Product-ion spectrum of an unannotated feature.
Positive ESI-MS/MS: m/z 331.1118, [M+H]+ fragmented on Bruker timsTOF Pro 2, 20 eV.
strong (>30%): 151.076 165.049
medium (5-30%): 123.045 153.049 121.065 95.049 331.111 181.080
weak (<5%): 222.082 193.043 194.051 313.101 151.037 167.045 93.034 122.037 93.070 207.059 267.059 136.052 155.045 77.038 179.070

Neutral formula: C17H18N2O3S
What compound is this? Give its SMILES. CCOc1ccccc1OCC(=O)Nc1sc(C)c(C)c1C#N
